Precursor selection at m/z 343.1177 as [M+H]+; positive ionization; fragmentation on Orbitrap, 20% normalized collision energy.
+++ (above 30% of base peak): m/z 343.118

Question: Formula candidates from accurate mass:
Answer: C10H20FN4O6P (-0.1 ppm), C19H18O6 (+0.2 ppm), C11H16FN8O2P (-4.0 ppm), C20H19FO2S (+4.2 ppm), C13H19F4N2O2P (-4.7 ppm); 42 CHNOPSFCl formulas within 5 ppm
Question: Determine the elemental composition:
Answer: C19H18O6
Question: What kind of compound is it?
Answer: Flavonoids / O-methylated flavonoids
Question: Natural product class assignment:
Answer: Shikimates and Phenylpropanoids; Flavonoids
Question: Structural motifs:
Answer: methoxy, benzene ring
Question: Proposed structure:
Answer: COc1cc(OC)c2c(=O)cc(-c3ccc(OC)c(OC)c3)oc2c1
Question: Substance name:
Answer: 5,7,3',4'-Tetramethoxyflavone
Question: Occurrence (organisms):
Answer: Kaempferia parviflora, Boesenbergia rotunda, Piper porphyrophyllum, among others
